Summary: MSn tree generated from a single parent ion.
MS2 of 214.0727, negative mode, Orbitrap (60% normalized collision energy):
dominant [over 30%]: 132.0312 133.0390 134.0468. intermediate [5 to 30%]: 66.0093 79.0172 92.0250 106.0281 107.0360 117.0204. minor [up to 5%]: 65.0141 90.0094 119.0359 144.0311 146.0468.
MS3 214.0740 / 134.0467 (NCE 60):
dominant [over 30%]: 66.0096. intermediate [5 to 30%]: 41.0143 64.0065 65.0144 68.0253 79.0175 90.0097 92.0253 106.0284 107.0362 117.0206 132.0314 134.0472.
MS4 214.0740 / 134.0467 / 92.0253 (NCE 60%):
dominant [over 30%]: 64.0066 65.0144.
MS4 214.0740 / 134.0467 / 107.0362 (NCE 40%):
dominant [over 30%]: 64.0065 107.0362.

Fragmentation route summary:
C10H8N5O-, minus C5H4O gives C5H4N5-, minus CH2N2 gives C4H2N3-
C10H8N5O-, minus C5H4O gives C5H4N5-, minus CHN gives C4H3N4-
Adduct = [M-H]-
Formula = C10H9N5O
Class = Imidazopyrimidines / Purines and purine derivatives
Smiles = c1coc(CNc2ncnc3nc[nH]c23)c1
Name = kinetin
